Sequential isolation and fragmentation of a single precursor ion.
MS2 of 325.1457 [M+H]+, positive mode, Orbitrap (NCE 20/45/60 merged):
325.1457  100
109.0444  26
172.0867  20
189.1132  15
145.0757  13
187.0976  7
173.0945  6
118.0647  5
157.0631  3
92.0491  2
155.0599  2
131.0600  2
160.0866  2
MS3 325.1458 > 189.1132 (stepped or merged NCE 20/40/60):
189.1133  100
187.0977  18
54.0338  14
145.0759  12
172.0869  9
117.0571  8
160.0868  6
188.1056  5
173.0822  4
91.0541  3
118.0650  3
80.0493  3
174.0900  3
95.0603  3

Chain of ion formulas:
C18H18FN4O+ -(C8H5FO)-> C10H13N4+
Question: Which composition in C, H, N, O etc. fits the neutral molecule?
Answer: C18H17FN4O
Question: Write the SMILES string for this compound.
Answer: Cn1nccc1-c1cncc(CNC(=O)Cc2ccc(F)cc2)c1
